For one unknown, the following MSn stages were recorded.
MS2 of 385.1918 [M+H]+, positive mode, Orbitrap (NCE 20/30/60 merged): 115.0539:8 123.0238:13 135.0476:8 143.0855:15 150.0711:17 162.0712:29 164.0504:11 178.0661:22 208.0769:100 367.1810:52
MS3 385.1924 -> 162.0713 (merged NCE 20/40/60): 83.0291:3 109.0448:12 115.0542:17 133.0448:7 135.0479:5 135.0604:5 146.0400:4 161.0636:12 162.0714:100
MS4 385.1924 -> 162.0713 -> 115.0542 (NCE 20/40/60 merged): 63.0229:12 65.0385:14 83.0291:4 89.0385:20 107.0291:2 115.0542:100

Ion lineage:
C22H26FN2O3+ -(C12H17NO3)-> C10H9FN+ -(CH2FN)-> C9H7+
{"formula": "C22H25FN2O3", "smiles": "O=C(NCC1(C(O)c2ccccc2)CC1)c1cc(F)ccc1N1CCOCC1"}
